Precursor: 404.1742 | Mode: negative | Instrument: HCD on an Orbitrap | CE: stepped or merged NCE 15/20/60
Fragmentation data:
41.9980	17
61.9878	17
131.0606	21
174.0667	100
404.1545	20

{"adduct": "[M+Cl]-", "neutral_mass": "369.2052", "formula": "C21H27N3O3", "precursor_ion": "C21H27ClN3O3-", "fragments": "174.0667 C9H8N3O-; 41.9980 CNO-", "smiles": "O=C(NCc1noc2c1CCCC2)N1CCOC(CCc2ccccc2)C1", "name": "2-(2-phenylethyl)-N-[(4,5,6,7-tetrahydro-1,2-benzoxazol-3-yl)methyl]morpholine-4-carboxamide"}
